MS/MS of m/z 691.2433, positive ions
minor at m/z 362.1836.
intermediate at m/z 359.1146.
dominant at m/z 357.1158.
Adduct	[2M+Na]+
Formula	C16H19FN4OS
Instrument	Bruker timsTOF Pro 2
Collision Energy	40 eV
Ccs	264.8
